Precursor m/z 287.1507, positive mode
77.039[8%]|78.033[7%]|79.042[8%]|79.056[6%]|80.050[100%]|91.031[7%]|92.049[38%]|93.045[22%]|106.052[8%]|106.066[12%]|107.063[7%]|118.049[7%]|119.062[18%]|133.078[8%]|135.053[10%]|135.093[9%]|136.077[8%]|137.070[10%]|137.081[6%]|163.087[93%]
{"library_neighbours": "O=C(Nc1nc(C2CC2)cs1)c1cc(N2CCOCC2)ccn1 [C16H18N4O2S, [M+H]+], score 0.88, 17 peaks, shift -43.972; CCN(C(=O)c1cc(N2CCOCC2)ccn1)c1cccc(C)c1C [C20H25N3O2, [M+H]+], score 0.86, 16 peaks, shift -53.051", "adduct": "[M+H]+", "candidate_formulas": "C15H18N4O2 (+1.6 ppm), C10H18F4N4O (+6.1 ppm), C9H20F2N4O4 (-6.4 ppm), C8H23FN6S2 (+8.6 ppm); 23 CHNOPSFCl formulas within 10 ppm", "formula": "C15H18N4O2", "precursor_ion": "C15H19N4O2+", "fragments": "163.087 C9H11N2O+, 137.070 C7H9N2O+, 119.062 C7H7N2+, 93.045 C5H5N2+, 80.050 C5H6N+", "groups": "amide, pyridine, morpholine", "smiles": "O=C(NCc1ccc[nH]1)c1cc(N2CCOCC2)ccn1", "name": "4-(morpholin-4-yl)-N-[(1H-pyrrol-2-yl)methyl]pyridine-2-carboxamide", "instrument": "Bruker timsTOF Pro 2", "collision_energy": "60 eV", "ccs": "172.2"}
